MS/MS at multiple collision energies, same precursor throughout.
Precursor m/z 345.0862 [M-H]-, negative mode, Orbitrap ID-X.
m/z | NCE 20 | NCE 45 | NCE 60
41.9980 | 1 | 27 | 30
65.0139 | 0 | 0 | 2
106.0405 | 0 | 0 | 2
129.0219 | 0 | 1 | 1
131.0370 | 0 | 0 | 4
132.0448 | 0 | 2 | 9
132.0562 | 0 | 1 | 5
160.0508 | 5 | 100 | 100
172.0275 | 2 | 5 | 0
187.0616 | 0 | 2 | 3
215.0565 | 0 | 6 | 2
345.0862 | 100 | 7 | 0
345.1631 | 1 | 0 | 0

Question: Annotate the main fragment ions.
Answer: 41.9980 CNO-
Question: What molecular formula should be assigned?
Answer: C15H15ClN6O2
Question: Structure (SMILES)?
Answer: CCn1cc(Cl)c(C(=O)N2CCc3nc4cc[nH]n4c(=O)c3C2)n1
